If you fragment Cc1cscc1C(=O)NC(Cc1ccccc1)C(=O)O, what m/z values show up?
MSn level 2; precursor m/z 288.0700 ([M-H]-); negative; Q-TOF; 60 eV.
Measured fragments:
peak_mz	intensity (%)	annotation
70.9959	7.1
80.9809	3.3	C4HS-
91.0557	4.0	C7H7-
96.0032	7.5	C5H4S-
97.0121	100.0	C5H5S-
116.0500	25.6	C8H6N-
118.0651	16.6	C8H8N-
124.0217	32.4	C6H6NS-
152.0151	2.6
